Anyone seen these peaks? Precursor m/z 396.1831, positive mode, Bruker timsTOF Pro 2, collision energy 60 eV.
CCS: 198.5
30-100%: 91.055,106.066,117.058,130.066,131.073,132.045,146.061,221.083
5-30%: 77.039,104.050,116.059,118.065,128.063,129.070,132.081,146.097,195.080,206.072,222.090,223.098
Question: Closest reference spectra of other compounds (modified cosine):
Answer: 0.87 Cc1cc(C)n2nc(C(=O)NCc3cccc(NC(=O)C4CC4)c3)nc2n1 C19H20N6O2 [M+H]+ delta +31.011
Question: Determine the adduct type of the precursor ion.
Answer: [M+H]+
Question: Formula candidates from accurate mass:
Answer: C17H27F2NO7 (+0.7 ppm), C24H21N5O (+3.1 ppm), C14H27F2N7S2 (+5.3 ppm), C19H32Cl2FNO2 (-9.1 ppm); 85 CHNOPSFCl formulas within 10 ppm
Question: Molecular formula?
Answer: C24H21N5O
Question: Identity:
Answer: N-[3-({[2-(pyridin-4-yl)quinazolin-4-yl]amino}methyl)phenyl]cyclopropanecarboxamide
Question: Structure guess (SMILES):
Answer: O=C(Nc1cccc(CNc2nc(-c3ccncc3)nc3ccccc23)c1)C1CC1
